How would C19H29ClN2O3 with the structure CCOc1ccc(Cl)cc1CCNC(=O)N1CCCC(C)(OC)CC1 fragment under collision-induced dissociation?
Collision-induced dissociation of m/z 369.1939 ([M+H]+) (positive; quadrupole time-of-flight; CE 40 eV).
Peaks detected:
183.057[249] [C10H12ClO+], 170.118[107] [C9H16NO2+], 155.026[450] [C8H8ClO+], 138.092[1000] [C8H12NO+], 120.081[195] [C8H10N+], 112.113[837] [C7H14N+], 110.097[464] [C7H12N+], 109.066[50] [C7H9O+], 102.056[234], 96.081[503] [C6H10N+], 95.086[918] [C7H11+], 94.066[23] [C6H8N+], 93.071[153] [C7H9+], 91.055[44] [C7H7+], 88.040[24], 83.086[341] [C6H11+], 81.071[79] [C6H9+], 79.055[27] [C6H7+], 70.066[74] [C4H8N+], 67.055[82] [C5H7+]
